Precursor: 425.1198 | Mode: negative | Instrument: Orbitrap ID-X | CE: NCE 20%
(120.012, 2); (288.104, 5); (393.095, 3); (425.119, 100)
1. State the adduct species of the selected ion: [M-H]-
2. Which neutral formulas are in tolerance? C17H17F3N6O4 (+1.7 ppm), C19H26N2O5S2 (-2.9 ppm), C14H25Cl2FN8S (-3.1 ppm), C17H21Cl2FN8 (+4.8 ppm), C12H26ClF3N6OS2 (+4.8 ppm); 121 CHNOPSFCl formulas within 5 ppm
3. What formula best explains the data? C19H26N2O5S2
4. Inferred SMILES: COc1ccc(-c2ccc(S(=O)(=O)NC(C)C)cc2)c(S(=O)(=O)NC(C)C)c1
